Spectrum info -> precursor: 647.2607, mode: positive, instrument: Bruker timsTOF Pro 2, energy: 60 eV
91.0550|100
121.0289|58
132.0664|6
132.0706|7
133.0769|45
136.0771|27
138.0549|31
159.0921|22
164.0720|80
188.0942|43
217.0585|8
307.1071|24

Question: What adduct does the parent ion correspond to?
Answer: [2M+H]+
Question: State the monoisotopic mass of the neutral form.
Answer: 323.1270
Question: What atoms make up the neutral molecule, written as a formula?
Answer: C18H17N3O3
Question: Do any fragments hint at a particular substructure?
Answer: 91.0550 = benzyl/tropylium
Question: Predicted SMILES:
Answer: CC(Oc1ccc(C(N)=O)cc1)c1nc(Cc2ccccc2)no1
